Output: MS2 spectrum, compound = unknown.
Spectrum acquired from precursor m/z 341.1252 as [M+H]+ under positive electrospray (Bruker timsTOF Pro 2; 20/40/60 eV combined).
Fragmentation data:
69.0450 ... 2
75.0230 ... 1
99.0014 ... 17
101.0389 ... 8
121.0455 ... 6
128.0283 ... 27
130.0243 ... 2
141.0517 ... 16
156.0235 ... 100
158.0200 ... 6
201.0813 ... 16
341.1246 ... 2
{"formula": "C15H18F2N4OS", "groups": "amide; thioether; benzene ring; aryl fluoride", "smiles": "Cc1nnc(SC(C)c2ccc(F)cc2F)n1CC(=O)N(C)C"}
